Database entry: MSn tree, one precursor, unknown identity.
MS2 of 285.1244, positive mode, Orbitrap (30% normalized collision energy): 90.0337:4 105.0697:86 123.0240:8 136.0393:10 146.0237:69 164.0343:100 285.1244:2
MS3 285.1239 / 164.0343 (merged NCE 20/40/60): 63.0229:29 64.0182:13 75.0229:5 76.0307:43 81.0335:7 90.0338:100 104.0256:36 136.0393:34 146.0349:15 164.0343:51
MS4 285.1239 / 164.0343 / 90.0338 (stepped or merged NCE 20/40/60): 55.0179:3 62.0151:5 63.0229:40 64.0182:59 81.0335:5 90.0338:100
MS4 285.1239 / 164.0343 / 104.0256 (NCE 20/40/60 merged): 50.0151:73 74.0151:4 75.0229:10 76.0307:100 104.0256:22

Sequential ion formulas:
C16H17N2O3+, minus C8H11N gives C8H6NO3+, minus C2H2O3 gives C6H4N+
C16H17N2O3+, minus C8H11N gives C8H6NO3+, minus CH2NO2 gives C7H4O+
ADDUCT: [M+H]+
FORMULA: C16H16N2O3
SMILES: c1(C(=O)NO)cccc(C(=O)NCCc2ccccc2)c1
